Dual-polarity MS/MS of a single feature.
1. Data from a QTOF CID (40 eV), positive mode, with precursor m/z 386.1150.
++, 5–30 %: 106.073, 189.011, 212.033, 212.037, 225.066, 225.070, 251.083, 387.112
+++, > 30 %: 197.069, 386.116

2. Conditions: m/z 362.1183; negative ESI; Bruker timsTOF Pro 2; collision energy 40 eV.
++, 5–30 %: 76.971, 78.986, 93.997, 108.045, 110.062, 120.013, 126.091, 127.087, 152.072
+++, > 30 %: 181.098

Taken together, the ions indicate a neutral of 363.1258 from 386.1150 as [M+Na]+, 363.1256 from 362.1183 as [M-H]-.
Elemental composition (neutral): C17H21N3O4S
Interpreted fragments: from the [M+Na]+ precursor, 225.066 C13H9N2O2+, 197.069 C10H10N2NaO+
Predicted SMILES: CS(=O)(=O)N1CCCC(C(=O)NCc2cc(-c3ccccc3)no2)C1
